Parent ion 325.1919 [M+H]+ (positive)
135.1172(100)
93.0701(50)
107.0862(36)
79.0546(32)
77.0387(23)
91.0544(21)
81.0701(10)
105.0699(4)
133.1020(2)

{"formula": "C20H24N2O2", "diagnostic_ions": "91.0544 = benzyl/tropylium, 77.0387 = phenyl", "rdbe": "10", "smiles": "O=C1CCc2cc(C(=O)NC34CC5CC(CC(C5)C3)C4)ccc2N1", "instrument": "Bruker timsTOF Pro 2", "collision_energy": "60 eV", "ccs": "186.5"}
